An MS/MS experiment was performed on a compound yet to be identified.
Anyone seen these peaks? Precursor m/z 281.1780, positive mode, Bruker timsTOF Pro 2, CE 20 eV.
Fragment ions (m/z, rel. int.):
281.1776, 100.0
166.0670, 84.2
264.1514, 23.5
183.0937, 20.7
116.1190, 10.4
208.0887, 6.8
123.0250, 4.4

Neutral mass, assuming [M+H]+: 281.1780 - 1.0073 = 280.1707 Da.
Formula: C14H21FN4O, +2.8 ppm, RDBE 6 (one of 14 candidates at 10 ppm).
Fragment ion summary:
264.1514 C14H19FN3O+, loss of ammonia (H3N)
208.0887 C10H11FN3O+, loss of C4H11N
166.0670 C9H9FNO+, loss of C5H13N3
123.0250 C7H4FO+, loss of C7H18N4
116.1190 C5H14N3+, loss of C9H8FNO
Cleaved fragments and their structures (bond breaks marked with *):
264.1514 *C(=NCCNC(=O)c1ccc(F)cc1)NCC(C)C
208.0887 *C(N)=NCCNC(=O)c1ccc(F)cc1
166.0670 *CCNC(=O)c1ccc(F)cc1
123.0250 *C(=O)c1ccc(F)cc1
The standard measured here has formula C14H21FN4O and structure CC(C)CNC(N)=NCCNC(=O)c1ccc(F)cc1.
Stereochemistry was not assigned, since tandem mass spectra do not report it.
